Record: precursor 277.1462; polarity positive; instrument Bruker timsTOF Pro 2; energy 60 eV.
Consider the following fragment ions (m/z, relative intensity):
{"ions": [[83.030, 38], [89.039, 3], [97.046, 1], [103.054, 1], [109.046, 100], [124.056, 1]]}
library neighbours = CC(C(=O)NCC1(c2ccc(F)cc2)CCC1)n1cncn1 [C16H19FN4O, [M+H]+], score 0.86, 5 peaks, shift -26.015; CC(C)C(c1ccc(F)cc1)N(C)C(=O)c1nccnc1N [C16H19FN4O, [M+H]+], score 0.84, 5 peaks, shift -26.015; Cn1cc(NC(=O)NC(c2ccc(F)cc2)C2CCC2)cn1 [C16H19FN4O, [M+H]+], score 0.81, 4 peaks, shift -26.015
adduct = [M+H]+
neutral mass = 276.1386
formula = C14H17FN4O
fragments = 109.046 C7H6F+
diagnostic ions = 109.046 = fluorobenzyl
smiles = OC1(Cn2ccnn2)CCN(Cc2cccc(F)c2)C1
